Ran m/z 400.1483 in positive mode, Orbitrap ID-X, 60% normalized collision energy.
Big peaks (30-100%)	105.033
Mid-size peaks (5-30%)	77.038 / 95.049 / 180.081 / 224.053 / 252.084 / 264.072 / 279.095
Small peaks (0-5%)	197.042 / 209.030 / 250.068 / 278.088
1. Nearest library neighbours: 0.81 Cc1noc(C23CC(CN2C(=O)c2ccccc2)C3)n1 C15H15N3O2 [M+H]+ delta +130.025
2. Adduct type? [M+H]+
3. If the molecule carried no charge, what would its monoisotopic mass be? 399.1405
4. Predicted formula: C24H21N3OS
5. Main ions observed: 279.095 C17H15N2S+; 264.072 C16H12N2S+; 105.033 C7H5O+
6. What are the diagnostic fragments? 105.033 = benzoyl; 77.038 = phenyl
7. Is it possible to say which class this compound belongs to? Benzenoids > Benzene and substituted derivatives > Benzoic acids and derivatives
8. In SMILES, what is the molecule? CCc1nc(-c2cccc(C)c2)c(-c2ccnc(NC(=O)c3ccccc3)c2)s1
